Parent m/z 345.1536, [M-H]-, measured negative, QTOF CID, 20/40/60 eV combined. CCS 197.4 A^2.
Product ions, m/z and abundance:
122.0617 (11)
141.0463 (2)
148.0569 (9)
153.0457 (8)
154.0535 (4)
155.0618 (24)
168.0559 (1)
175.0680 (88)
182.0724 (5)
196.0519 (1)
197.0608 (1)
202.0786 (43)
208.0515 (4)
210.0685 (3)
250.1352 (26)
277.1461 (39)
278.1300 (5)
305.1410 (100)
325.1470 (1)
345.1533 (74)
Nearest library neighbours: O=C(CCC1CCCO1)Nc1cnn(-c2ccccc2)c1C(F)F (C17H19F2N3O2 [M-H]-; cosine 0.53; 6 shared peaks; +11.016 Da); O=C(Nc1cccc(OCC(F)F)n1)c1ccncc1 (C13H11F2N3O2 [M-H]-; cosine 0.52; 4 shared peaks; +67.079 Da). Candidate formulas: C18H20F2N4O (+1.0 ppm), C14H29Cl2FN2O2 (+5.4 ppm), C16H26O8 (-5.5 ppm), C13H29ClFN2O3P (+5.9 ppm), C11H25F2N4O4P (+7.9 ppm); 58 CHNOPSFCl formulas within 10 ppm. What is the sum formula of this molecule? C18H20F2N4O. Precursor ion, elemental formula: C18H19F2N4O-. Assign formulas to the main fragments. 305.1410 C18H17N4O-, 202.0786 C11H9FN3-, 175.0680 C10H8FN2-. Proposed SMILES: C(=O)(Nc1cnn(-c2ccccc2C)c1C(F)F)NC12CCCC1C2.
